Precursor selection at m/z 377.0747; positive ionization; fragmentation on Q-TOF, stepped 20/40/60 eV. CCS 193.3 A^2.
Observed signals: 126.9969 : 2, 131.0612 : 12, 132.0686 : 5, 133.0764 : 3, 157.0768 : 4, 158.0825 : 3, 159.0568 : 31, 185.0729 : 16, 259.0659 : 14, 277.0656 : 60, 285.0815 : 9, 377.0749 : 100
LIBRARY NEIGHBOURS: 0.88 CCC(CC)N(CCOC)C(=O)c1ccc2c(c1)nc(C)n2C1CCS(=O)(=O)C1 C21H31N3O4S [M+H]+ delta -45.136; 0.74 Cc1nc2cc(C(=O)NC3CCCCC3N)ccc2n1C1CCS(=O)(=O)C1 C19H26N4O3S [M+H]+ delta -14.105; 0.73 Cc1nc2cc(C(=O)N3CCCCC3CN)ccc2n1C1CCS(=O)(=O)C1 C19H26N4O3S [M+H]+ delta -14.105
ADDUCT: [M+H]+
CANDIDATE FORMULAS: C16H16N4O3S2 (+2.8 ppm), C19H12F4N2S (+4.5 ppm), C13H17F5N2OS2 (-7.5 ppm), C10H21N2O9PS (-8.3 ppm); 180 CHNOPSFCl formulas within 10 ppm
FORMULA: C16H16N4O3S2
PRECURSOR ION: C16H17N4O3S2+
FRAGMENTS: 285.0815 C14H13N4OS+, 277.0656 C13H13N2O3S+, 259.0659 C12H11N4OS+, 159.0568 C9H7N2O+, 131.0612 C8H7N2+
SMILES: n1(C2CCS(=O)(=O)C2)c(C)nc2cc(C(=O)Nc3nccs3)ccc21
